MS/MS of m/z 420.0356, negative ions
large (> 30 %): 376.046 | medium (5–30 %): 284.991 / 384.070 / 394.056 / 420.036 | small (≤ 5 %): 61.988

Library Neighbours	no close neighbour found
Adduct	[M-H]-
Candidate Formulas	C22H10ClF2N3O2 (-0.2 ppm), C19H14Cl2F5N (+1.3 ppm), C12H17ClFNO12 (+1.3 ppm), C22H15NO4S2 (-3.3 ppm), C12H11ClF3N9OS (-4.5 ppm); 136 CHNOPSFCl formulas within 5 ppm
Formula	C22H15NO4S2
Groups	carboxylic acid; lactam; thioether; benzene ring; furan
Name	Leukadherin-1
Smiles	o1c(C=C2SC(=S)N(Cc3ccccc3)C2=O)ccc1-c1ccc(C(=O)O)cc1
Instrument	Orbitrap ID-X
Collision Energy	20% (normalized)
